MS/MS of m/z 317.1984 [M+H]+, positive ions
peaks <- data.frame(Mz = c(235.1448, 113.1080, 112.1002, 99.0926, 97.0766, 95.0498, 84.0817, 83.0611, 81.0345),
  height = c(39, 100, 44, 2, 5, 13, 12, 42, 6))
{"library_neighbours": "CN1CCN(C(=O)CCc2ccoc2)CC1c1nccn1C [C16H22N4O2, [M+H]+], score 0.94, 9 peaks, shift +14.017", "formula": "C17H24N4O2", "fragments": "235.1448 C13H19N2O2+, 113.1080 C6H13N2+, 112.1002 C6H12N2+, 97.0766 C5H9N2+, 95.0498 C6H7O+, 84.0817 C5H10N+, 83.0611 C4H7N2+, 81.0345 C5H5O+", "rdbe": "8", "groups": "amide; tertiary amine; piperazine; furan; imidazole", "smiles": "CCN1CCN(C(=O)CCc2ccoc2)CC1c1nccn1C", "name": "1-[4-ethyl-3-(1-methyl-1H-imidazol-2-yl)piperazin-1-yl]-3-(furan-3-yl)propan-1-one", "instrument": "Bruker timsTOF Pro 2", "collision_energy": "40 eV", "ccs": "166.5"}
